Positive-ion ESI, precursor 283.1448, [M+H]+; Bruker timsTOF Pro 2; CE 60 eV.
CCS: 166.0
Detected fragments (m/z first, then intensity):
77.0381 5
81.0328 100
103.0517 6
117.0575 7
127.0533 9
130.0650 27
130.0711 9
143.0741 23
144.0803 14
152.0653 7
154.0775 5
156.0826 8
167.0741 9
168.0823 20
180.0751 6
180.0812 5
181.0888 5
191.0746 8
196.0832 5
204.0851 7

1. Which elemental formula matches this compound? C17H18N2O2
2. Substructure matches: amide, benzene ring, indole, furan
3. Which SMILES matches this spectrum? O=C(CCCc1c[nH]c2ccccc12)NCc1ccco1
